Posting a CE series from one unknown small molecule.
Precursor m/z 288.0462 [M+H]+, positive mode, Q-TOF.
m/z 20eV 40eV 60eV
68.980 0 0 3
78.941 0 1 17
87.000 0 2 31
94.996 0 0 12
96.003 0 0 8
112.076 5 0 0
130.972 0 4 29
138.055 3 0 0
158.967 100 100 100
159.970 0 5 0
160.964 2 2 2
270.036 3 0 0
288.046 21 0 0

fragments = 158.967 C6H4ClOS+; 130.972 C5H4ClS+; 94.996 C5H3S+
formula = C12H14ClNO3S
smiles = Cc1csc(C(=O)N2CC(C)C(C(=O)O)C2)c1Cl
name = rac-(3R,4R)-1-(3-chloro-4-methylthiophene-2-carbonyl)-4-methylpyrrolidine-3-carboxylic acid
